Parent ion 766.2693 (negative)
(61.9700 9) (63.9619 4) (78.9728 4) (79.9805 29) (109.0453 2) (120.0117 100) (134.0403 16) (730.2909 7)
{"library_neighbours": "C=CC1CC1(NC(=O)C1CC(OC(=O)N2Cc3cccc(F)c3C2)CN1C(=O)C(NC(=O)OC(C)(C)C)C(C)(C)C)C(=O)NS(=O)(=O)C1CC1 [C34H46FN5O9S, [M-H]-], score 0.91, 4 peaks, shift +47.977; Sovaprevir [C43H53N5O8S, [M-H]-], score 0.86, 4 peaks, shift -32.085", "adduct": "[M+Cl]-", "formula": "C35H46FN5O9S", "name": "Danoprevir", "smiles": "CC(C)(C)OC(=O)NC1CCCCCC=CC2CC2(C(=O)NS(=O)(=O)C2CC2)NC(=O)C2CC(OC(=O)N3Cc4cccc(F)c4C3)CN2C1=O", "instrument": "Orbitrap ID-X", "collision_energy": "NCE 15/20/60 merged"}
